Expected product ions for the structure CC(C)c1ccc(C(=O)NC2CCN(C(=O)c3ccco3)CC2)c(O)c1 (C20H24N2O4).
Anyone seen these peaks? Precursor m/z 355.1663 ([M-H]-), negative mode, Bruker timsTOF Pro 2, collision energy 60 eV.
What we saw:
30-100%: 119.050 [C8H7O-] / 120.058 [C8H8O-] / 135.082 [C9H11O-] | 5-30%: 339.136 [C19H19N2O4-] / 160.077 [C10H10NO-] | 0-5%: 133.066 [C9H9O-] / 204.104 [C12H14NO2-] / 144.045 [C9H6NO-] / 216.104 [C13H14NO2-]
Ion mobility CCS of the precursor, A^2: 197.3
